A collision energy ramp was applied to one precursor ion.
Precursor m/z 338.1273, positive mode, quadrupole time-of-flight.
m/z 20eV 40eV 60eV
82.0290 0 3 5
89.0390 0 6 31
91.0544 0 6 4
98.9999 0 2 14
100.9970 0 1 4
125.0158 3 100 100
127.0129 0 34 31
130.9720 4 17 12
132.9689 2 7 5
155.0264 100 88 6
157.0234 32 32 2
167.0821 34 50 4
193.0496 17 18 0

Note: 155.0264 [C8H8ClO+] is the top peak at low CE, replaced by 125.0158 [C7H6Cl+] once the energy is high.
Which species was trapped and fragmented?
[M+H]+
Formula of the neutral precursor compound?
C16H20ClN3O3
Structure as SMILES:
COc1cc(Cl)ccc1CNC(=O)NCc1cc(C(C)C)no1
